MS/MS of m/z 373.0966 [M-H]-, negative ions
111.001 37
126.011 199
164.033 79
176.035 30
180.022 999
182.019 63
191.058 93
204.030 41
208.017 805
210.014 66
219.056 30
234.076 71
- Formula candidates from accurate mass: C19H25Cl2FS (+0.2 ppm), C19H19ClN2O4 (+1.4 ppm), C16H16FN6O2P (-4.7 ppm); 141 CHNOPSFCl formulas within 10 ppm
- Elemental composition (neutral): C19H19ClN2O4
- Exercise: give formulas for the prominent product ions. 234.076 C12H12NO4-, 208.017 C10H7ClNO2-, 180.022 C9H7ClNO-, 126.011 C6H5ClN-, 111.001 C6H4Cl-
- Putative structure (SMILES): COc1ccc(N2CC(C(=O)Nc3ccc(Cl)cc3)CC2=O)c(OC)c1
- Compound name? N-(4-chlorophenyl)-1-(2,4-dimethoxyphenyl)-5-oxopyrrolidine-3-carboxamide
- Which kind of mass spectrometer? Bruker timsTOF Pro 2
- CE: 40 eV
- Collision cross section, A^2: 195.3
